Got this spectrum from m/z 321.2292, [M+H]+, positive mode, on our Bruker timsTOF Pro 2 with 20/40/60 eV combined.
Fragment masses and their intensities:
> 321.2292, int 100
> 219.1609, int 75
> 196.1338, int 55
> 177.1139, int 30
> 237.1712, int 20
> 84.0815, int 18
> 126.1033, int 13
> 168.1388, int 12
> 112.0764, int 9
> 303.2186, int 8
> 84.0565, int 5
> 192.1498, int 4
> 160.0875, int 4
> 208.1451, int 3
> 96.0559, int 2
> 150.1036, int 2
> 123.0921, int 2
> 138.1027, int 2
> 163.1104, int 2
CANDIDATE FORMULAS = C17H28N4O2 (+2.2 ppm), C15H33N2O3P (-3.0 ppm), C14H32N4O2S (-8.3 ppm), C15H27F3N4 (+9.8 ppm); 12 CHNOPSFCl formulas within 10 ppm
FORMULA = C17H28N4O2
PRECURSOR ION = C17H29N4O2+
FRAGMENTS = 237.1712 C12H21N4O+; 219.1609 C12H19N4+; 196.1338 C11H18NO2+; 177.1139 C9H13N4+; 168.1388 C10H18NO+; 126.1033 C6H12N3+; 112.0764 C6H10NO+; 84.0815 C5H10N+
RDBE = 6
SMILES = CC(C)n1cc(NC(=O)C2CCCN(C(=O)C(C)(C)C)C2)cn1
NAME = 1-(2,2-dimethylpropanoyl)-N-[1-(propan-2-yl)-1H-pyrazol-4-yl]piperidine-3-carboxamide
